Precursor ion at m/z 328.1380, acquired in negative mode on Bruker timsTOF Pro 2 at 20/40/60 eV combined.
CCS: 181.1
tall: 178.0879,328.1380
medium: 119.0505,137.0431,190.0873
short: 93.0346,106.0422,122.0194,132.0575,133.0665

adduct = [M-H]-
formula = C19H23NO2S
fragments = 178.0879 C10H12NO2-; 137.0431 C8H9S-; 119.0505 C8H7O-
groups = amide, phenol, benzene ring, pyrrolidine, thiophene
smiles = Cc1ccc(C2CCCN2C(=O)CCCc2ccc(O)cc2)s1
